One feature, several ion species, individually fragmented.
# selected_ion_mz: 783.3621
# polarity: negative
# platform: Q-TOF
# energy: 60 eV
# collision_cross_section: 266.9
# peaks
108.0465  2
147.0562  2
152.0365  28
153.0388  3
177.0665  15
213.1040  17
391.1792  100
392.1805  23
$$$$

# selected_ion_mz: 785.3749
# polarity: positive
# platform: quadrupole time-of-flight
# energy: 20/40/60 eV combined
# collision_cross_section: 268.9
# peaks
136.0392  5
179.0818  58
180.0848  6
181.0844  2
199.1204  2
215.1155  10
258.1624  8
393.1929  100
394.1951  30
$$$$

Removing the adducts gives 392.1847 from 783.3621 as [2M-H]-, 392.1838 from 785.3749 as [2M+H]+.
Provide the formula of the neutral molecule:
C22H24N4O3
Fragment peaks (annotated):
from the [2M-H]- precursor, 391.1792 C22H23N4O3-; 213.1040 C13H13N2O-; 177.0665 C9H9N2O2-
Compound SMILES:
Cc1cc(=O)c(C(=O)N2CCOCC2c2c(C)nn(-c3ccccc3)c2C)c[nH]1
